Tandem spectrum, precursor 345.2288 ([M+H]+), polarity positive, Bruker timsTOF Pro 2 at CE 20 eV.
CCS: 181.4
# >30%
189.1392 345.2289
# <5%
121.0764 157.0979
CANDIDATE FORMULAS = C19H28N4O2 (+0.9 ppm), C12H28N10S (-1.1 ppm), C19H36OS2 (+2.2 ppm), C15H24N10 (+8.7 ppm); 23 CHNOPSFCl formulas within 10 ppm
FORMULA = C19H28N4O2
PRECURSOR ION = C19H29N4O2+
SMILES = CC(=O)N1CCC(C(=O)NC2CCCc3cn(C4CCCC4)nc32)C1
NAME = 1-acetyl-N-(2-cyclopentyl-4,5,6,7-tetrahydro-2H-indazol-7-yl)pyrrolidine-3-carboxamide
